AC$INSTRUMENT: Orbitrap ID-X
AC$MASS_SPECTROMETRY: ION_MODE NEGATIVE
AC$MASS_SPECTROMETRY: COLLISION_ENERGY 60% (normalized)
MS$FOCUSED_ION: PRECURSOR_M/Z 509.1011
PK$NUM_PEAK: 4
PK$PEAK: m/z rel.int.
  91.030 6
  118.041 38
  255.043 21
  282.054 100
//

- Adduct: [M+HCOO]-
- Give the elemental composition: C22H18Cl2N8
- Assign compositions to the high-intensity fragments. 118.041 C6H4N3-, 91.030 C5H3N2-
- Class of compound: Organoheterocyclic compounds > Diazines > Pyrimidines and pyrimidine derivatives
- Contained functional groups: nitrile, benzene ring, pyridine, imidazole, pyrimidine, aryl chloride
- Deduced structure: c1(-c2cnc(NCCNc3ccc(C#N)cn3)nc2-c2ccc(Cl)cc2Cl)ncc(C)[nH]1
